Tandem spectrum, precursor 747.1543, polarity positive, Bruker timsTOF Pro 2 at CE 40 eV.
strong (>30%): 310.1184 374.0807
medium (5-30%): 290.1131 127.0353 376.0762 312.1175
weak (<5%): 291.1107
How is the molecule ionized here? [2M+H]+
What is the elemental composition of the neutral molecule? C15H17F2N3O2S2
Groups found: sulfonamide; benzene ring; aryl fluoride
Structure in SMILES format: O=S(=O)(Cc1ccc(F)cc1F)Nc1nnc(CC2CCCC2)s1
Compound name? N-[5-(cyclopentylmethyl)-1,3,4-thiadiazol-2-yl]-1-(2,4-difluorophenyl)methanesulfonamide
